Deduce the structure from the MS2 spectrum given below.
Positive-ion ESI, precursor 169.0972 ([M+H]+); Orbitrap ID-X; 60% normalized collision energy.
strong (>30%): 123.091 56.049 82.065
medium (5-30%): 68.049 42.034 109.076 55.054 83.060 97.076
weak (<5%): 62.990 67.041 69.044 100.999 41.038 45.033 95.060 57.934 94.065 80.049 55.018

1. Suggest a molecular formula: C8H12N2O2
2. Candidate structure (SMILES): Cc1nn(C)c(C)c1CC(=O)O
